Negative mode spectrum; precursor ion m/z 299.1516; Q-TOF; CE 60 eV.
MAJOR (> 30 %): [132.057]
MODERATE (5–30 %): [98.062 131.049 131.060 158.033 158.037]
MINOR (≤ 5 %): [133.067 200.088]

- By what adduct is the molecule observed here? [M-H]-
- Possible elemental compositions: C16H20N4O2 (+0.8 ppm), C9H20N10S (-1.5 ppm), C14H25N2O3P (-4.7 ppm), C16H25FO2S (+9.8 ppm); 27 CHNOPSFCl formulas within 10 ppm
- So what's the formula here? C16H20N4O2
- Elemental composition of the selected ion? C16H19N4O2-
- What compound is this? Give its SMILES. CC(CC(=O)Nc1cccc2[nH]cnc12)N1CCCCC1=O
